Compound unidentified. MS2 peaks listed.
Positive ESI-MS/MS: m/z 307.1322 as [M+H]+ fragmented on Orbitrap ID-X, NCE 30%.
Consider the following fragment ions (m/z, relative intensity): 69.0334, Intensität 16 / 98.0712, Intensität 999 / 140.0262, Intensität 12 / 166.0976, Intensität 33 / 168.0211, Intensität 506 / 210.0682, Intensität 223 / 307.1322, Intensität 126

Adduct [M+H]+ -> M = 307.1322 - 1.0073 = 306.1249 Da
Candidates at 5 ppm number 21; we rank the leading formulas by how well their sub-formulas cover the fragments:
C15H19ClN4O +0.6 ppm, 100%
C10H16F2N6O3 -0.9 ppm, 100%
C14H19N4O2P +1.2 ppm, 100%
C13H15FN6O2 +2.8 ppm, 100%
C13H18N6OS -4.4 ppm, 100%
Fragment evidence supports C15H19ClN4O and C10H16F2N6O3 equally; accepted formula C15H19ClN4O at +0.6 ppm with RDBE 8.
Proposed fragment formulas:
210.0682 C11H13ClNO+, loss of C4H7N3
168.0211 C8H7ClNO+, loss of C7H13N3
166.0976 C8H12N3O+, loss of C7H8ClN
98.0712 C4H8N3+, loss of C11H12ClNO
So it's Cc1nc(C)n(C(C)CC(=O)Nc2cc(Cl)ccc2C)n1, which fits C15H19ClN4O.
